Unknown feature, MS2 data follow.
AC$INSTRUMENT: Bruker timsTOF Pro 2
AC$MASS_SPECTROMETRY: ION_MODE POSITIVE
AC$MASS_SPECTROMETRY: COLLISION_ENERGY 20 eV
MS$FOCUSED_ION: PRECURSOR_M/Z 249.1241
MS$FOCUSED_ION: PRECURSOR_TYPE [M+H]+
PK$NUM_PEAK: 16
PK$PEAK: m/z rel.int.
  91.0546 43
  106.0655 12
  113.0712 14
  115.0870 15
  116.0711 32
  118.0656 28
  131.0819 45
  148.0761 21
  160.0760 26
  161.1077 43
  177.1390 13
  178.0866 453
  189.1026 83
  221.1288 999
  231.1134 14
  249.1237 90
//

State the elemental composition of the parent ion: C13H17N2O3+
Main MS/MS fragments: 221.1288 C12H17N2O2+; 189.1026 C11H13N2O+; 178.0866 C10H12NO2+; 161.1077 C10H13N2+; 131.0819 C5H11N2O2+
Composition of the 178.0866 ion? C10H12NO2+
Precursor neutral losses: CO (carbon monoxide) to 221.1288; C2H4O2 (acetic acid) to 189.1026
Give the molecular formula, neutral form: C13H16N2O3
Unsaturation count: 7
Proposed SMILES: N1CCN(CCC(=O)O)C(c2ccccc2)C1=O
